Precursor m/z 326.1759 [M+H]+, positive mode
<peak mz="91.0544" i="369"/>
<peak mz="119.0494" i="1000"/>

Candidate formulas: C13H23N7OS (+0.4 ppm), C20H23NO3 (+2.6 ppm), C10H24FN7O2S (-3.1 ppm), C14H25F2NO5 (-4.5 ppm), C11H28N5O2PS (-4.6 ppm); 29 CHNOPSFCl formulas within 10 ppm. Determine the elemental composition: C20H23NO3. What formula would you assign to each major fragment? 119.0494 C8H7O+; 91.0544 C7H7+. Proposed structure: COc1cc2c(cc1OC)CCN(C(=O)c1ccc(C)cc1)CC2. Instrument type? Bruker timsTOF Pro 2. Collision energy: 40 eV. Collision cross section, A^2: 177.7.
